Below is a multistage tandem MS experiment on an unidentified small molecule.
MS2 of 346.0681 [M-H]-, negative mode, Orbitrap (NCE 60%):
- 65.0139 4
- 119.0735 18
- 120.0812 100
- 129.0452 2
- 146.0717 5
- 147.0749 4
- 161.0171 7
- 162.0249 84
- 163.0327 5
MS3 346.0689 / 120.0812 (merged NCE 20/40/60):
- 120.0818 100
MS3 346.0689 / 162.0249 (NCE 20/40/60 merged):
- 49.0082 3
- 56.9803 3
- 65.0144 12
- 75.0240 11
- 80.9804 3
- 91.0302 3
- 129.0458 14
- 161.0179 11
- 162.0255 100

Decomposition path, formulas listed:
C16H16N3O2S2-, minus C8H6N2O2S2 gives C8H10N-
C16H16N3O2S2-, minus C8H10NO2S gives C8H6N2S-
{"formula": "C16H17N3O2S2", "smiles": "CCc1ccc(NS(=O)(=O)c2cc(-c3ccn[nH]3)sc2C)cc1", "name": "N-(4-ethylphenyl)-2-methyl-5-(1H-pyrazol-5-yl)thiophene-3-sulfonamide"}
